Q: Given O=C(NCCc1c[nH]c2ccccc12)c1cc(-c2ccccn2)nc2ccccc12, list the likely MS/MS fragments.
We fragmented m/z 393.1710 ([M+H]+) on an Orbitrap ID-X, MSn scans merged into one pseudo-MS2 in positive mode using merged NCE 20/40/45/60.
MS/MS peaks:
78.034; 116 | 91.054; 79 | 96.044; 82 | 115.054; 152 | 117.057; 65 | 117.070; 96 | 129.045; 45 | 143.073; 88 | 144.081; 619 | 150.046; 111 | 151.054; 52 | 177.057; 46 | 178.065; 121 | 205.076; 999 | 206.084; 108 | 207.092; 80 | 233.071; 129 | 250.097; 314 | 262.097; 133 | 393.171; 297
